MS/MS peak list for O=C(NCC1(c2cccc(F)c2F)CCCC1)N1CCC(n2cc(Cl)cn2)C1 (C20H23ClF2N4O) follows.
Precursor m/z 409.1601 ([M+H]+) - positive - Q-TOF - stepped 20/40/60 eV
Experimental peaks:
70.065:0.31
103.006:0.06
115.006:0.03
127.036:0.08
153.052:0.03
155.038:0.14
172.064:1.00
198.043:0.32
409.161:0.66
CCS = 184.6
